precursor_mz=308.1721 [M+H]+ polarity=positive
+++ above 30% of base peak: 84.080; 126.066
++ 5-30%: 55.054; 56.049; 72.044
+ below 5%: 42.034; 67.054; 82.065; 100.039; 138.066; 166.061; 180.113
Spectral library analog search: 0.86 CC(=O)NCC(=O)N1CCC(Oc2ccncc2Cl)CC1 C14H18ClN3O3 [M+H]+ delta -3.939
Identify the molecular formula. C14H21N5O3
Q: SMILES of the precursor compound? COc1nccnc1NC1CCN(C(=O)CNC(C)=O)CC1
Identify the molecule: N-(2-{4-[(3-METHOXYPYRAZIN-2-YL)AMINO]PIPERIDIN-1-YL}-2-OXOETHYL)ACETAMIDE
Instrument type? Orbitrap ID-X
CE: NCE 60%
